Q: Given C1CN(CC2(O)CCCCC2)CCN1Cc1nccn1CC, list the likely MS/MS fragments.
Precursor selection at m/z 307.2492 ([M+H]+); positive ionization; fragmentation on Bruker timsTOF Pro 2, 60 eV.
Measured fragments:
strong (>30%): 81.045 [C4H5N2+] 97.076 [C5H9N2+] 98.084 [C5H10N2+] 109.076 [C6H9N2+]
medium (5-30%): 70.065 [C4H8N+] 82.066 [C5H8N+] 83.060 [C4H7N2+] 93.071 [C7H9+] 94.065 [C6H8N+] 95.061 [C5H7N2+] 95.086 [C7H11+] 99.092 [C5H11N2+] 101.107 [C5H13N2+] 111.093 [C6H11N2+] 140.040 154.123 [C9H16NO+] 211.181 [C12H23N2O+]
